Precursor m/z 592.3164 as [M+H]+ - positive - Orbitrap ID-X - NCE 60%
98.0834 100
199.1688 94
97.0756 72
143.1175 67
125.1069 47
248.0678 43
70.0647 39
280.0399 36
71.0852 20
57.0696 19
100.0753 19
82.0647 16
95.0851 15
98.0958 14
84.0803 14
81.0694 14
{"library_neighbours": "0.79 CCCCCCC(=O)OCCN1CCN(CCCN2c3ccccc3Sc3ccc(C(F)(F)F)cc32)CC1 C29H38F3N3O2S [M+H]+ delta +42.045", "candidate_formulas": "C28H40F3N9S (+2.0 ppm), C32H44F3N3O2S (-2.6 ppm), C27H42ClF4N7O (+2.7 ppm), C27H39F6N7O (-4.9 ppm); 163 CHNOPSFCl formulas within 5 ppm", "formula": "C32H44F3N3O2S", "smiles": "CCCCCCCCCC(=O)OCCN1CCN(CCCN2c3ccccc3Sc3ccc(C(F)(F)F)cc32)CC1", "name": "Fluphenazine decanoate"}
